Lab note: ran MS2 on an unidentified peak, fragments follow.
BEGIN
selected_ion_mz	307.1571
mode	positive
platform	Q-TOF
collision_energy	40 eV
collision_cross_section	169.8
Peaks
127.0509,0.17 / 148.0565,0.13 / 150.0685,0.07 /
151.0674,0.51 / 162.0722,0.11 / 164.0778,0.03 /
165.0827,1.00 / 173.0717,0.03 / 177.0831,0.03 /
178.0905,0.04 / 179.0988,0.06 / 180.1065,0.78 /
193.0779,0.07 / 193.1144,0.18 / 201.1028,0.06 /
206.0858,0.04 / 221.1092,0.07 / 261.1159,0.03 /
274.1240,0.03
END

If [M+H]+ is correct, the neutral compound is 307.1571 - 1.0073 = 306.1498 Da.
Neutral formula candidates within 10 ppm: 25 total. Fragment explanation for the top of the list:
C15H19FN4O2 +2.0 ppm, 98%
C8H16F2N10O +7.1 ppm, 91%
C10H17F3N8 -9.8 ppm, 75%
C15H19FN4O2 was retained as the molecular formula: +2.0 ppm, RDBE 8, best fragment agreement.
Going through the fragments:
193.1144 C11H14FN2+, loss of C4H6N2O2
180.1065 C10H13FN2+, loss of C5H7N2O2
165.0827 C9H10FN2+, loss of C6H10N2O2
162.0722 C10H9FN+, loss of C5H11N3O2
151.0674 C8H8FN2+, loss of C7H12N2O2
148.0565 C9H7FN+, loss of C6H13N3O2
127.0509 C5H7N2O2+, loss of C10H13FN2
Matched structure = 1-[2-(8-fluoro-5-methyl-2,3,4,5-tetrahydro-1H-1,5-benzodiazepin-1-yl)acetyl]imidazolidin-2-one, C15H19FN4O2, CN1CCCN(CC(=O)N2CCNC2=O)c2cc(F)ccc21
